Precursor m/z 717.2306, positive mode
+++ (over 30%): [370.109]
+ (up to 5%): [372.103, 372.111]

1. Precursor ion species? [2M+Na]+
2. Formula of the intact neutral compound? C18H21NO4S
3. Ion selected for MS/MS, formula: C36H42N2NaO8S2+
4. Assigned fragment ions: 370.109 C18H21NNaO4S+
5. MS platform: Bruker timsTOF Pro 2
6. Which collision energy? 40 eV
7. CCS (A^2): 266.6
